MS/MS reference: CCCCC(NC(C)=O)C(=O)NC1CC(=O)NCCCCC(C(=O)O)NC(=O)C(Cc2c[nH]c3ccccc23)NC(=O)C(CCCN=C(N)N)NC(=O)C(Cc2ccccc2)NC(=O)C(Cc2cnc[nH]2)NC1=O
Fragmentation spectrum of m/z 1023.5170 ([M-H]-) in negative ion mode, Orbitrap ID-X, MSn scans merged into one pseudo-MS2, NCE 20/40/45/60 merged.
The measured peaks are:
98.0241 (69), 108.0563 (94), 145.0976 (66), 153.0774 (86), 225.0868 (64), 242.1136 (100), 282.1344 (57), 300.1451 (79)
